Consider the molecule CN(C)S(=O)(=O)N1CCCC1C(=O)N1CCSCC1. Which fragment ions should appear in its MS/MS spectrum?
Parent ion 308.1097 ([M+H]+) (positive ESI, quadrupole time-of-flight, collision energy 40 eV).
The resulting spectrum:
#	m/z (Th)	int	Ion
1	166.000	100
2	108.012	16	C2H6NO2S+
3	102.037	13	C4H8NS+
4	167.995	10
5	130.033	8	C5H8NOS+
6	177.070	8	C6H13N2O2S+
7	263.052	8	C9H15N2O3S2+
8	87.026	6	C4H7S+
9	134.028	5	C4H8NO2S+
10	114.037	3	C5H8NS+
11	73.011	2	C3H5S+
